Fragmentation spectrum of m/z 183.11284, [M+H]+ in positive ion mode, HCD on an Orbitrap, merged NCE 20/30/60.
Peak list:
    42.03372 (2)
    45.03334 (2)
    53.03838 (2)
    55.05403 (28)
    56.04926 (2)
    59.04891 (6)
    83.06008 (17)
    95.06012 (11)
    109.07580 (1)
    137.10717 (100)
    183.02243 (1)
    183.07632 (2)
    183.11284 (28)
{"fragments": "137.10717 C8H13N2+; 83.06008 C4H7N2+; 55.05403 C4H7+", "neutral_losses": "CH2O2 (formic acid (or H2O + CO)) to 137.10717", "formula": "C9H14N2O2", "smiles": "Cc1cnn(C(C(=O)O)C(C)C)c1"}
